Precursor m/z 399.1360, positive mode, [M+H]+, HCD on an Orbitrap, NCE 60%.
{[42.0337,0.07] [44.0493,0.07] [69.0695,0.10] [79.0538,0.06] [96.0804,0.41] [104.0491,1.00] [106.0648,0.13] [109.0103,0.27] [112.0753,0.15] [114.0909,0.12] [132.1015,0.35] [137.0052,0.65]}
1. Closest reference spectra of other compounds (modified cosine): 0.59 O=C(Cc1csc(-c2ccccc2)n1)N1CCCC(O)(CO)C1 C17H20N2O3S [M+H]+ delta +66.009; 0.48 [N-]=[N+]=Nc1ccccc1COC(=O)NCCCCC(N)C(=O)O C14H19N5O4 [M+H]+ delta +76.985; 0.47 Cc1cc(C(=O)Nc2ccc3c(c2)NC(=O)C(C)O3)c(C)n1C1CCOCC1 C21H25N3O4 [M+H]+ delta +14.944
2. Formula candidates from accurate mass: C21H22N2O4S (-3.3 ppm), C15H21F3N2O7 (-3.4 ppm), C29H18O2 (-4.9 ppm); 85 CHNOPSFCl formulas within 5 ppm
3. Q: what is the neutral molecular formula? C21H22N2O4S
4. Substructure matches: amide, alcohol, benzene ring, pyrrolidine
5. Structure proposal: O=C(C(c1ccccc1)n1sc2ccccc2c1=O)N1CC(CO)C(CO)C1
